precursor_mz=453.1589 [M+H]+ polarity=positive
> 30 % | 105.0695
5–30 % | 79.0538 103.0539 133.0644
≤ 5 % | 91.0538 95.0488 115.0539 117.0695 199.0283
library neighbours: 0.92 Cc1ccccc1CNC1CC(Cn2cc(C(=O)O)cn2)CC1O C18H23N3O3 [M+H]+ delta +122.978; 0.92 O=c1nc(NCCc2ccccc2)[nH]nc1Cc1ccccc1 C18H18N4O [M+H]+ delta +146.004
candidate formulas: C23H24N4O4S (-0.4 ppm), C17H25N8O3PS (+1.8 ppm), C16H27ClFN6O4P (+2.7 ppm), C13H25N8O8P (-3.7 ppm), C15H31ClF2N4O3S2 (+4.9 ppm); 137 CHNOPSFCl formulas within 5 ppm
formula: C23H24N4O4S
fragments: 199.0283 C6H7N4O2S+; 133.0644 C9H9O+; 117.0695 C9H9+; 105.0695 C8H9+; 103.0539 C8H7+; 95.0488 C6H7O+; 79.0538 C6H7+
diagnostic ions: 91.0538 = benzyl/tropylium
smiles: Cn1c(=O)[nH]c(=O)c2c1nc(SCCc1ccccc1)n2CC(O)COc1ccccc1
instrument: Orbitrap ID-X
collision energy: NCE 60
